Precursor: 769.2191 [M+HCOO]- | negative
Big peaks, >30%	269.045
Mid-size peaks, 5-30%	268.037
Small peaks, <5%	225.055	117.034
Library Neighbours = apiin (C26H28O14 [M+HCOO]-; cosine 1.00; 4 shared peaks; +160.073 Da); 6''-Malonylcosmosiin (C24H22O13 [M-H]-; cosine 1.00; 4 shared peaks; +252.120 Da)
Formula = C33H40O18
Class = Flavonoid glycosides
Groups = phenol; alcohol; glycoside; benzene ring
Smiles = C1(O)C(C)OC(OC2C(Oc3cc(O)c4c(=O)cc(-c5ccc(O)cc5)oc4c3)OC(COC3OC(C)C(O)C(O)C3O)C(O)C2O)C(O)C1O
Name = Ligustroflavone
Main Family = Oleaceae
Instrument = Orbitrap ID-X
Collision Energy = 60% (normalized)
